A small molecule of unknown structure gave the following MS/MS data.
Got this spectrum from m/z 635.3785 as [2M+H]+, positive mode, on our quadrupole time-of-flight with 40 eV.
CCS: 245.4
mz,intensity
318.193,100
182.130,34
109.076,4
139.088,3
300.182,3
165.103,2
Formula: C16H23N5O2
Smiles: Cc1nnc(C2CCCN(C(=O)Cc3c(C)n[nH]c3C)C2C)o1
